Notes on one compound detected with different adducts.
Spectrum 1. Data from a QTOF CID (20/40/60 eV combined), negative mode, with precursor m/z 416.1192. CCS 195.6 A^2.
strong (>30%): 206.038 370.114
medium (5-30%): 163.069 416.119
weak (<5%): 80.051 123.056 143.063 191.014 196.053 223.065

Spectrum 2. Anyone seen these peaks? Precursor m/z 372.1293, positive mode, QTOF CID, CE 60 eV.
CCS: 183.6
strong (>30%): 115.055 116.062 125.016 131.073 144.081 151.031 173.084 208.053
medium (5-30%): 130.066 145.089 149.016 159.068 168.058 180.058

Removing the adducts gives 371.1210 from 416.1192 as [M+HCOO]-; 371.1220 from 372.1293 as [M+H]+.
Formula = C17H20ClF2N3O2
Fragments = from the [M+H]+ precursor, 208.053 C11H11ClNO+, 180.058 C10H11ClN+, 144.081 C10H10N+, 131.073 C9H9N+, 115.055 C9H7+
Smiles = CN1C(=O)CC(NC(=O)NCCC2CC2(F)F)C1c1ccc(Cl)cc1
